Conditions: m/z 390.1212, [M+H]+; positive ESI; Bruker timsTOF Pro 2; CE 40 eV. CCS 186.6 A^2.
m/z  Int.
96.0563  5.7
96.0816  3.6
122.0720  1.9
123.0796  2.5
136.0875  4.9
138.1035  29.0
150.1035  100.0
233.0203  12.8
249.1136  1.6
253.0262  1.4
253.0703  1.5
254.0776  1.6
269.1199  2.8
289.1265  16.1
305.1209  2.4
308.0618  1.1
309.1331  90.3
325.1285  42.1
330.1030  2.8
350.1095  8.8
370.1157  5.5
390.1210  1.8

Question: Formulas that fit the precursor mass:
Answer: C18H20N3O5P (-0.3 ppm), C15H18F3N5O2S (+1.5 ppm), C17H25ClFN3S2 (-6.0 ppm), C14H16N9O3P (+6.6 ppm), C16H17FN7O2P (-6.7 ppm); 136 CHNOPSFCl formulas within 10 ppm
Question: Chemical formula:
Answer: C15H18F3N5O2S
Question: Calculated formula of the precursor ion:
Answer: C15H19F3N5O2S+
Question: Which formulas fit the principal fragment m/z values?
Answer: 370.1157 C15H18F2N5O2S+, 350.1095 C15H17FN5O2S+, 309.1331 C15H16F3N4+, 289.1265 C15H15F2N4+
Question: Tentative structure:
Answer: NS(=O)(=O)c1ccc(NCc2nnc3n2CCCCC3)c(C(F)(F)F)c1
